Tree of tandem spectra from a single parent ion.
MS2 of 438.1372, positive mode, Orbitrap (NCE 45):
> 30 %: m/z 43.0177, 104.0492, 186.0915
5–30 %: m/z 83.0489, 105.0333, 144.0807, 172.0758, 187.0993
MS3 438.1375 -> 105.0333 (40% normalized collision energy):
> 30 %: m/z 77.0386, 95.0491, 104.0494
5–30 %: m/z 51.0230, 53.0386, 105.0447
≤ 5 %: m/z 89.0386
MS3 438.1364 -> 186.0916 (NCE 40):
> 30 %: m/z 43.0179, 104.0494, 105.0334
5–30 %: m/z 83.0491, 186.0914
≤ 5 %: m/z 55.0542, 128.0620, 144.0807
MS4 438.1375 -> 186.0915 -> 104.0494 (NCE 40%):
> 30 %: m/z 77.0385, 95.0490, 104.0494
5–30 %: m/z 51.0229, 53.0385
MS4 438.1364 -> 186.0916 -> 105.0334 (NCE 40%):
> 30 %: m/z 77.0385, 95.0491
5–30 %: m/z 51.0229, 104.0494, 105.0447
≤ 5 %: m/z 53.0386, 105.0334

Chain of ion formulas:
C24H24NO5S+ -(C12H12O4S)-> C12H12NO+
Which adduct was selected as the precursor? [M+H]+
Q: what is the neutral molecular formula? C24H23NO5S
Record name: Aleglitazar
Annotated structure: COC(Cc1ccc(OCCc2nc(-c3ccccc3)oc2C)c2ccsc12)C(=O)O
